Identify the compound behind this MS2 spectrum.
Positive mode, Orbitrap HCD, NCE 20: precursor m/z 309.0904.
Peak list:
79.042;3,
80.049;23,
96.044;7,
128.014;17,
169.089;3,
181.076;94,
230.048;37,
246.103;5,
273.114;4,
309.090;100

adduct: [M+H]+
formula: C17H13ClN4
groups: benzene ring; pyridine; aryl chloride
smiles: Clc1ccc(NN=C(c2ccccc2)c2ccccn2)nc1
name: JIB 04
